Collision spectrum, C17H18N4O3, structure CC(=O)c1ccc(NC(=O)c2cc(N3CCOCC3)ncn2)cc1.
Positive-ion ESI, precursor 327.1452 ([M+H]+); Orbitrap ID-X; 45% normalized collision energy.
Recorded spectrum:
118.065 7 C8H8N+
137.070 100
267.125 2 C15H15N4O+
309.135 25 C17H17N4O2+
327.145 3 C17H19N4O3+
